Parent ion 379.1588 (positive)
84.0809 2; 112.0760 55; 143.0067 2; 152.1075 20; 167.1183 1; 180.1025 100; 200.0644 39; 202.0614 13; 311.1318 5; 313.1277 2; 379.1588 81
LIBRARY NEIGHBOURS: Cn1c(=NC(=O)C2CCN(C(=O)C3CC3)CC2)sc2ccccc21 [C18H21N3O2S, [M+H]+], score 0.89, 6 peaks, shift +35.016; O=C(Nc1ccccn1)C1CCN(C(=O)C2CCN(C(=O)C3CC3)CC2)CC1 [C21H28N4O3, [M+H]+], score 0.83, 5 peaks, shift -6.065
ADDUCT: [M+H]+
FORMULA: C20H24ClFN2O2
PRECURSOR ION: C20H25ClFN2O2+
SMILES: O=C(C1CC1)N1CCC(C(=O)N(Cc2c(F)cccc2Cl)C2CC2)CC1
NAME: N-[(2-chloro-6-fluorophenyl)methyl]-1-cyclopropanecarbonyl-N-cyclopropylpiperidine-4-carboxamide
INSTRUMENT: Bruker timsTOF Pro 2
COLLISION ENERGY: 20 eV
CCS: 183.2
